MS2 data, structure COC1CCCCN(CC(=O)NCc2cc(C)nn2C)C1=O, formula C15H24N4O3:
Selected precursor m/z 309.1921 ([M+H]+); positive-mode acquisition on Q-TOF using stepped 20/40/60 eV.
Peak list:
(96.0811, 9) (97.0780, 3) (98.0968, 25) (109.0764, 100) (128.1072, 48) (156.1022, 51) (184.0973, 100) (309.1925, 10)
